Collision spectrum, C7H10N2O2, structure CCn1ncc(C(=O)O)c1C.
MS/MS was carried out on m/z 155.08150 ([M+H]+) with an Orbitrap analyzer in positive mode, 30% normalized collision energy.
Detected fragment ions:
mass/charge & RA \\
42.03367 & 5 \\
56.04923 & 8 \\
69.04442 & 4 \\
83.06006 & 100 \\
95.06010 & 3 \\
109.03946 & 7 \\
109.07580 & 15 \\
111.09145 & 36 \\
127.05003 & 39 \\
137.07093 & 5 \\
155.08144 & 53 \\
